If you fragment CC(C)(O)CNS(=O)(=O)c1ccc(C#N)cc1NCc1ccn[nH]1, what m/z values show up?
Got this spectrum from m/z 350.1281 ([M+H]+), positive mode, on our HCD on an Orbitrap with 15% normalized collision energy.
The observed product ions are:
strong (>30%): 81.0447 [C4H5N2+] 332.1176 [C15H18N5O2S+] 72.0808 [C4H10N+] 261.0442 [C11H9N4O2S+] 99.0553
medium (5-30%): 90.0914 [C4H12NO+] 199.0980 [C11H11N4+] 350.1281 [C15H20N5O3S+] 151.1105 135.0917 252.0804 [C11H14N3O2S+] 197.0824 [C11H9N4+]
